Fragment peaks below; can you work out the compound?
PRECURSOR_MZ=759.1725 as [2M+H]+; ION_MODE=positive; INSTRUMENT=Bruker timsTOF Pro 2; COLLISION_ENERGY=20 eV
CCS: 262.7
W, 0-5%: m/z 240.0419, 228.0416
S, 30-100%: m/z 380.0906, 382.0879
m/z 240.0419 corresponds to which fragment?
C11H11ClNO3+
Deduce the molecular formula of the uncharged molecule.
C18H18ClNO6
RDB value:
10
Canonical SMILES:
COC(=O)c1cc(CN(C)C(=O)c2cc(Cl)c3c(c2)OCCO3)oc1C
